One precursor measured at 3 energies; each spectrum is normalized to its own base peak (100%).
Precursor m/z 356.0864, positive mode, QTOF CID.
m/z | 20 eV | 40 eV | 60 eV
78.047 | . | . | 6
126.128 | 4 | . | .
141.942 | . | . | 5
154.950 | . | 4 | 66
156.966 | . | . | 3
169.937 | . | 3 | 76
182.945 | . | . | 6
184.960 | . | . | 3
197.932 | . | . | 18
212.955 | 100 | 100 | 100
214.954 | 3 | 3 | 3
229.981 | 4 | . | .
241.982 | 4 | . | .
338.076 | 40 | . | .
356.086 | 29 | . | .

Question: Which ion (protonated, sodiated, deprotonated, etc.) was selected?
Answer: [M+H]+
Question: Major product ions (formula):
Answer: 338.076 C16H21BrNO2+; 212.955 C8H6BrO2+; 197.932 C7H3BrO2+; 169.937 C6H3BrO+; 154.950 C6H4Br+
Question: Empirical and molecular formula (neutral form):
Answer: C16H22BrNO3
Question: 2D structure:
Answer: COc1cc(Br)ccc1C(=O)NCC(O)C1CCCCC1
